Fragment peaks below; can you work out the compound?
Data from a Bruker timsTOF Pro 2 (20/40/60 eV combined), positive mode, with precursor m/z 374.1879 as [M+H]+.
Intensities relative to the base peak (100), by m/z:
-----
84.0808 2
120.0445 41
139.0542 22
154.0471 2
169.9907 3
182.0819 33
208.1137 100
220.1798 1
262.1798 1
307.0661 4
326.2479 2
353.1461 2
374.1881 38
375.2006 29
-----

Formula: C20H24FN3O3
Smiles: CC(=O)NCc1cc(OC2CCN(CCOc3ccc(F)cc3)C2)ccn1
